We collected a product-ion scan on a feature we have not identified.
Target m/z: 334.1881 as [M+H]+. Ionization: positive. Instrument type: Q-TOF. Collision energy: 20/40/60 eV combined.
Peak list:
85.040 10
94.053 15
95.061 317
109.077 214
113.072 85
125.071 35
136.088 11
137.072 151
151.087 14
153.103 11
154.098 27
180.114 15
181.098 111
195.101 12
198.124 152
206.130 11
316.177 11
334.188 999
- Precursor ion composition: C16H24N5O3+
- Assignment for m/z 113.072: C5H9N2O+
- Formula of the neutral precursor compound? C16H23N5O3
- Degrees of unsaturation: 8
- Inferred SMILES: CCn1cc(OC2COCC2NC(=O)CCc2ccnn2C)cn1
